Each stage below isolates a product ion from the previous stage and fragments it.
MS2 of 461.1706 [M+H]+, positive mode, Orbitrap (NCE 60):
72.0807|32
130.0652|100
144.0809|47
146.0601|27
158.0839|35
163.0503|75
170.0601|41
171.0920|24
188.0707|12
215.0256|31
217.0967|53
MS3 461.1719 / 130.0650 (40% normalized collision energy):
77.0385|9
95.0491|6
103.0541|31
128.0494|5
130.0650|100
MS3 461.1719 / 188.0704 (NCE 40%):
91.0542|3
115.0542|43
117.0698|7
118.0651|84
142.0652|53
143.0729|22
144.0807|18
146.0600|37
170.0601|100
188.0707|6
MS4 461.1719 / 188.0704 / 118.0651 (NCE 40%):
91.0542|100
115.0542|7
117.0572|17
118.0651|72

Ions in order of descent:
C26H25N2O6+, minus C17H17NO6 gives C9H8N+
C26H25N2O6+, minus C15H15NO4 gives C11H10NO2+, minus C3H2O2 gives C8H8N+
- What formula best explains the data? C26H24N2O6
- Elucidated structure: O=C(COc1ccc2c3c(c(=O)oc2c1)CCCC3)NC(Cc1c[nH]c2ccccc12)C(=O)O
